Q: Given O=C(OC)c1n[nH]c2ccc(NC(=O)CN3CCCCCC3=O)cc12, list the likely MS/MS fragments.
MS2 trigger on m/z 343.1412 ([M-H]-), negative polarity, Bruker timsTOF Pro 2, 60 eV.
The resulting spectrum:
216.0419; 0.188
190.0616; 0.560
189.0544; 1.000
159.0424; 0.093
158.0354; 0.148
131.0485; 0.489
131.0248; 0.308
102.0346; 0.097
